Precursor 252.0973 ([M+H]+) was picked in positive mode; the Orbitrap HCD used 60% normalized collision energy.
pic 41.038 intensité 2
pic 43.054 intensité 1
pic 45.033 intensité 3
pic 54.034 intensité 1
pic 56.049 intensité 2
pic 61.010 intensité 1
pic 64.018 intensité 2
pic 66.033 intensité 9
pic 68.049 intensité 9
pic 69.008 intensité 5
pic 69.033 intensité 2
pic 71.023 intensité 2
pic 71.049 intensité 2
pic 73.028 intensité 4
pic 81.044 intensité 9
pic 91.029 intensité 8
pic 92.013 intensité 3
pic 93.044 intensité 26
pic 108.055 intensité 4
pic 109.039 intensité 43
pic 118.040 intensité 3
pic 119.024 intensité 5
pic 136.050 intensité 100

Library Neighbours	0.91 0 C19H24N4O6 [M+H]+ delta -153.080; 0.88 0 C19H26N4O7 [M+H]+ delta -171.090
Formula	C11H13N3O4
Name	5-Ethynyl-2'-deoxycytidine
Smiles	C#Cc1cn(C2CC(O)C(CO)O2)c(=O)nc1N
